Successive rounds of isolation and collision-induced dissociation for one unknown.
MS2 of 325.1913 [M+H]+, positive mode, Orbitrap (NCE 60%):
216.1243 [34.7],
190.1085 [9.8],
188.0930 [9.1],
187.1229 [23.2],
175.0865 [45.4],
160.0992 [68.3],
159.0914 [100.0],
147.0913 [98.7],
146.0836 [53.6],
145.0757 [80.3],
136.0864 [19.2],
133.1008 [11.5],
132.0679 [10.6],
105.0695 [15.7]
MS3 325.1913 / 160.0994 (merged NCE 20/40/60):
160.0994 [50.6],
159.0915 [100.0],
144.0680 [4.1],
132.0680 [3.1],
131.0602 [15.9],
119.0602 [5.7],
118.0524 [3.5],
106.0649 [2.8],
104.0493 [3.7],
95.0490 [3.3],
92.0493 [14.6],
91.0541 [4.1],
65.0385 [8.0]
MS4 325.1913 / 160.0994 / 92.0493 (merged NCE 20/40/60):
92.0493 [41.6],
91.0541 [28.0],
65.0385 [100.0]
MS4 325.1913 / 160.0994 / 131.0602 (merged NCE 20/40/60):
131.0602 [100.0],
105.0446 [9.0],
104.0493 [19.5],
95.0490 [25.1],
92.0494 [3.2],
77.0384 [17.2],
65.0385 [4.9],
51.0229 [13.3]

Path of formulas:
C20H25N2O2+, minus C10H13O2 gives C10H12N2+, minus C2H5 gives C8H7N2+
formula	C20H24N2O2
smiles	CCc1nc2ccccc2n1CC(O)COc1ccc(C)c(C)c1
